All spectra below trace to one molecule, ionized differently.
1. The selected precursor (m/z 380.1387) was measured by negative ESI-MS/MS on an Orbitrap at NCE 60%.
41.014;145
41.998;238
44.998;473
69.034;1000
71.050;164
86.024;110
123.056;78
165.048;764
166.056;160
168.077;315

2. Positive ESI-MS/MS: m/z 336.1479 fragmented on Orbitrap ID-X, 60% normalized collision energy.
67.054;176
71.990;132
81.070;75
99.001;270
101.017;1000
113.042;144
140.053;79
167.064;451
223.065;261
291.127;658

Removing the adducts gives 335.1405 from 380.1387 as [M+HCOO]-; 335.1406 from 336.1479 as [M+H]+.
Formula: C15H21N5O2S
Fragments: from the [M+HCOO]- precursor, 123.056 C6H7N2O-; 86.024 C3H4NO2-; 71.050 C4H7O-; 69.034 C4H5O-; 41.998 CNO-
Smiles: NC(=O)C1(O)CCN(c2nn3cc(C4CCCC4)nc3s2)CC1
